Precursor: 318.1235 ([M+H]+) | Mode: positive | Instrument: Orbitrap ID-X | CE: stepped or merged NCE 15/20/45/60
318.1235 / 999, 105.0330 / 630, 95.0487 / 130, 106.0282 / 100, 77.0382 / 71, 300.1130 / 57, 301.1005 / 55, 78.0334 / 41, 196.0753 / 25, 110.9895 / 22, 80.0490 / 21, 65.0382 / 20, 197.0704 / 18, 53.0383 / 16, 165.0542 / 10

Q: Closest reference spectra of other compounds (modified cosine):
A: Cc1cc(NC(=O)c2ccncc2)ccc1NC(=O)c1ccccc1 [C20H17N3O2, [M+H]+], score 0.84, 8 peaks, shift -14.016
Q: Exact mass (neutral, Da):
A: 317.1164
Q: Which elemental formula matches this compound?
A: C19H15N3O2
Q: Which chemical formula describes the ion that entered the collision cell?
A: C19H16N3O2+
Q: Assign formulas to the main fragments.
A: 106.0282 C6H4NO+, 105.0330 C7H5O+, 77.0382 C6H5+
Q: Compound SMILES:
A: O=C(Nc1ccc(NC(=O)c2cccnc2)cc1)c1ccccc1
